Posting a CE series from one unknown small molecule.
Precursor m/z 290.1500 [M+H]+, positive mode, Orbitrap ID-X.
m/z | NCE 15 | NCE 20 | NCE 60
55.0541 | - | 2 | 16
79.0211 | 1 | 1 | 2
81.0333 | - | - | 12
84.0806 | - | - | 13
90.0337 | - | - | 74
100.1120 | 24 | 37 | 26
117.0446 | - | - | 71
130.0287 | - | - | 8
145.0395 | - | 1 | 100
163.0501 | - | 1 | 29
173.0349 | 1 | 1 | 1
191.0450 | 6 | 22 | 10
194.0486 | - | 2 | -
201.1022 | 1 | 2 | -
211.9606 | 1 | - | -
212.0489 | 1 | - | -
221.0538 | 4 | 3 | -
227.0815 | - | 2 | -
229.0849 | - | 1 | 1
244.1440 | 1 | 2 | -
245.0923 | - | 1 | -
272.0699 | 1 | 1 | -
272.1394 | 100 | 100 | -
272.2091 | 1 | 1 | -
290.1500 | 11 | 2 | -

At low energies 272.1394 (C15H18N3O2+) dominates the spectrum; 145.0395 (C8H5N2O+) does so at high energies.
{"fragments": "272.1394 C15H18N3O2+, 145.0395 C8H5N2O+, 117.0446 C7H5N2+, 100.1120 C6H14N+, 84.0806 C5H10N+, 81.0333 C5H5O+, 55.0541 C4H7+", "formula": "C15H19N3O3", "smiles": "CCN(CC(C)(C)O)C(=O)c1n[nH]c(=O)c2ccccc12"}
